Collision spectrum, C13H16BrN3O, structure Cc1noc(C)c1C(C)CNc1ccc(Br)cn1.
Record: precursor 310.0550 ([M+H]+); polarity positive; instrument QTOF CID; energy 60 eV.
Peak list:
MZ,Height %
68.0497,23
76.0180,11
77.0392,30
79.0548,12
80.0497,100
81.0573,79
94.0656,38
95.0732,20
96.0808,63
144.9530,11
155.9445,41
171.9644,11
184.9706,12
CCS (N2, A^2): 159.4
